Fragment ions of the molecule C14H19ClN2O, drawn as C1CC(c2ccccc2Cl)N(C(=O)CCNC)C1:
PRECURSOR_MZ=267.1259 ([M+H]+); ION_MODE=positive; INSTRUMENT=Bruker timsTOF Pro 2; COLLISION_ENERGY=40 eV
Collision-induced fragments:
115.0551:5 125.0163:28 128.0629:7 129.0707:47 130.0784:76 165.0476:100 182.0743:14 224.0844:5
Collision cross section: 162.0
